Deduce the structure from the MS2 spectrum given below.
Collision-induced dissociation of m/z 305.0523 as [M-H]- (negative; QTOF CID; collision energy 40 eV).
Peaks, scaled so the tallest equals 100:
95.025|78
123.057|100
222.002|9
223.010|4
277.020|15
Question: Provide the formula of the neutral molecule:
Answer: C15H15ClN2OS
Question: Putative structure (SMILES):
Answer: Cc1sc(NC(=O)C2CCC2)nc1-c1ccc(Cl)cc1
